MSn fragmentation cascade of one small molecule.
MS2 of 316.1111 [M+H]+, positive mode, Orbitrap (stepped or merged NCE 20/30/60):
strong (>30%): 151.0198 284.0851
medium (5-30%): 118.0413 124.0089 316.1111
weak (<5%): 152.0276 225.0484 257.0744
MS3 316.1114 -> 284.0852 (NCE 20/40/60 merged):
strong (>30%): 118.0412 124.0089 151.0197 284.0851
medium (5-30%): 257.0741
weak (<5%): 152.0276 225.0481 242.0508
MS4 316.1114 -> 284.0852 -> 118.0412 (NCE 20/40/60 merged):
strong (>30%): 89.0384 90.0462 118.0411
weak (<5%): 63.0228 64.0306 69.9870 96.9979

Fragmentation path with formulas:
C16H18N3O2S+ -(CH4O)-> C15H14N3OS+ -(C7H8N3S)-> C8H6O+
{"formula": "C16H17N3O2S", "smiles": "COc1ccccc1C(CNc1ncnc2ccsc12)OC"}
